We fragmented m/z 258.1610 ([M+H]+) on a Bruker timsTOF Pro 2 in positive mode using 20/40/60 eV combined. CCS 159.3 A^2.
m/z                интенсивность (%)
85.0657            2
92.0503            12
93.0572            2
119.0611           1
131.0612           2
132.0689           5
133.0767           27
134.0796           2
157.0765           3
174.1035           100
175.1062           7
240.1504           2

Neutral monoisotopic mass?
257.1528
Based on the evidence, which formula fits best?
C15H19N3O
PRECURSOR_FORMULA:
C15H20N3O+
Tentative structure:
CCCCC(=O)Nc1ccccc1-n1ccc(C)n1
